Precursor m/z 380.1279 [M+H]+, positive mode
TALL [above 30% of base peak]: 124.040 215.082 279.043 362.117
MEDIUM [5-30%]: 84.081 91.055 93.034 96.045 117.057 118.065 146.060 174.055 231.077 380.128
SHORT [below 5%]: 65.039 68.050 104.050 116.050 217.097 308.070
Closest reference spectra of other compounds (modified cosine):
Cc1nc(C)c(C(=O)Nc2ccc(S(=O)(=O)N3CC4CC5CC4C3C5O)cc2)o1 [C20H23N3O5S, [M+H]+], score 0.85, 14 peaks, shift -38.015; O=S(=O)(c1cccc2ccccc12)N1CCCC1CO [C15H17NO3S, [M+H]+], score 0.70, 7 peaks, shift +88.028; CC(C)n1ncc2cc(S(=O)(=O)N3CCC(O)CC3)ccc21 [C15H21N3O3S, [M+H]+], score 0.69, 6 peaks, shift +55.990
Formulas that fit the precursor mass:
C12H20Cl2FN9 (+0.9 ppm), C17H21N3O5S (+1.1 ppm), C12H28Cl2N3O4P (+3.1 ppm), C13H20F2N5O4P (-3.9 ppm), C10H15F6N7O2 (+3.9 ppm); 121 CHNOPSFCl formulas within 10 ppm
Formula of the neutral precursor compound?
C17H21N3O5S
Fragment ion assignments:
362.117 C17H20N3O4S+, 279.043 C12H11N2O4S+, 215.082 C12H11N2O2+
Compute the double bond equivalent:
9
Translate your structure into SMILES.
Cc1nc(C)c(C(=O)Nc2ccc(S(=O)(=O)N3CCCC(O)C3)cc2)o1
Which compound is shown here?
N-{4-[(3-hydroxypiperidin-1-yl)sulfonyl]phenyl}-2,4-dimethyl-1,3-oxazole-5-carboxamide
Which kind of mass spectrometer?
Bruker timsTOF Pro 2
CE:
stepped 20/40/60 eV
CCS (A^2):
195.4
